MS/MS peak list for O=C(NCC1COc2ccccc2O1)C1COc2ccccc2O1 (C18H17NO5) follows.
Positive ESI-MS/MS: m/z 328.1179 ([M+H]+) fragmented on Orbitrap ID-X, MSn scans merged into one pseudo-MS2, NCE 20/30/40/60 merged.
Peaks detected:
|m/e|Relative %|Ion|
|:---|:---|:---|
|328.1175|100|C18H18NO5+|
|135.0438|91|C8H7O2+|
|121.0282|50|C7H5O2+|
|43.0178|44|C2H3O+|
|149.0594|32|C9H9O2+|
|166.0861|30|C9H12NO2+|
|107.0489|29|C7H7O+|
|81.0334|28|C5H5O+|
|103.0540|17|C8H7+|
|77.0385|14|C6H5+|
|121.0646|13|C8H9O+|
|56.0492|12|C3H6N+|
|91.0540|12|C7H7+|
|53.0386|10||
|95.0490|10|C6H7O+|
|79.0541|10|C6H7+|
